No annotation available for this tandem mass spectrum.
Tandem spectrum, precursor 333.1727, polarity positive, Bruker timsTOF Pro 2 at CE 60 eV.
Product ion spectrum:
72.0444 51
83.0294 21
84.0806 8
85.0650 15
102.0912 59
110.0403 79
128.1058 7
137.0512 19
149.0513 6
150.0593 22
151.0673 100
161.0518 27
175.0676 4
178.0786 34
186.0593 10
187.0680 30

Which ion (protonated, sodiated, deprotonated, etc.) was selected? [M+H]+
Predicted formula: C17H21FN4O2
SMILES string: CC(C)(C)C(=O)NCCC(=O)Nc1cc(F)ccc1-n1cccn1
